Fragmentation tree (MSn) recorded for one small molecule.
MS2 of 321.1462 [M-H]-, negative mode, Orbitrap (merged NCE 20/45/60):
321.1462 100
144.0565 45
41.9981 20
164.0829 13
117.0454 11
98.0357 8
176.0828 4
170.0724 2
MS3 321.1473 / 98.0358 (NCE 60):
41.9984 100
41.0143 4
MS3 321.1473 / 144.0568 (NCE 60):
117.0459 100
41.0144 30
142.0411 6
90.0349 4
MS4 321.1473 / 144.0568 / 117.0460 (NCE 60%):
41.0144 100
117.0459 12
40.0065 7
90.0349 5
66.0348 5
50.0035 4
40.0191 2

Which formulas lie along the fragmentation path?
C17H17N6O-, minus C14H13N3 gives C3H4N3O-
C17H17N6O-, minus C9H11N3O gives C8H6N3-, minus CHN gives C7H5N2-
{"formula": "C17H18N6O", "smiles": "O=c1[nH]nc(C2C(C3CC3)CCN2c2ncnc3ccccc23)[nH]1"}
